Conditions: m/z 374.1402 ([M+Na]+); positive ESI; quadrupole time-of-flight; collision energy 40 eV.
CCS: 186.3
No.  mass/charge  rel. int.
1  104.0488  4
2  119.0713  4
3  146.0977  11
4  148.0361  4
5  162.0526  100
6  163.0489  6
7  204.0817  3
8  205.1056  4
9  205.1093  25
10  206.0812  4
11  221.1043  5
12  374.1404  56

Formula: C18H25NO4S
Rdbe: 7
Smiles: COC(=O)C1CC2CCCCC2N1S(=O)(=O)c1cc(C)ccc1C
Name: methyl 1-(2,5-dimethylbenzenesulfonyl)-octahydro-1H-indole-2-carboxylate
